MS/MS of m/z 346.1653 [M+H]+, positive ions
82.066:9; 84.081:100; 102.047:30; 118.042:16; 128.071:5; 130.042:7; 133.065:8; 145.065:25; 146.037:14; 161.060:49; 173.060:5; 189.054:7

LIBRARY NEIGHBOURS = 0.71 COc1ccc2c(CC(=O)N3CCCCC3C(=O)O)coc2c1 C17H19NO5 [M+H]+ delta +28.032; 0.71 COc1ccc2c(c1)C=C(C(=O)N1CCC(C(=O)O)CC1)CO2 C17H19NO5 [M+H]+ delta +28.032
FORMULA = C19H23NO5
FRAGMENTS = 161.060 C10H9O2+, 146.037 C9H6O2+, 145.065 C10H9O+, 133.065 C9H9O+, 118.042 C8H6O+, 102.047 C8H6+, 84.081 C5H10N+, 82.066 C5H8N+
DIAGNOSTIC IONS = 84.081 = tetrahydropyridinium (piperidine type)
SMILES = C(=O)(Cc1cc(=O)oc2cc(OC)ccc12)N1CCCC(OCC)C1
NAME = 4-[2-(3-ethoxypiperidin-1-yl)-2-oxoethyl]-7-methoxy-2H-chromen-2-one
INSTRUMENT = Bruker timsTOF Pro 2
COLLISION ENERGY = 60 eV
CCS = 182.5
